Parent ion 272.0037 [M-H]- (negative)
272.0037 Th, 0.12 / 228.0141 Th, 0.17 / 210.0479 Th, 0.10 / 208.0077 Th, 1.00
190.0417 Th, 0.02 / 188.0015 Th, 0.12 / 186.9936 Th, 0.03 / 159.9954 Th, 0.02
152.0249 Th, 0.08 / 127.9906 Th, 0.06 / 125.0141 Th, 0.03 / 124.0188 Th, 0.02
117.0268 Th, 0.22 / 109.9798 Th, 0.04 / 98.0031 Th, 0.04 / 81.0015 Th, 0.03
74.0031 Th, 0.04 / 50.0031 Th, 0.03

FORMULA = C10H6ClF2N3O2
FRAGMENTS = 228.0141 C9H5ClF2N3-, 208.0077 C9H4ClFN3-, 188.0015 C9H3ClN3-, 117.0268 C4H3F2N2-, 74.0031 C5N-
RDBE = 8
GROUPS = carboxylic acid, pyridine, pyrazole, aryl chloride
SMILES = O=C(O)c1cnn(-c2ncccc2Cl)c1C(F)F
INSTRUMENT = Orbitrap ID-X
COLLISION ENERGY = NCE 15/20/60 merged
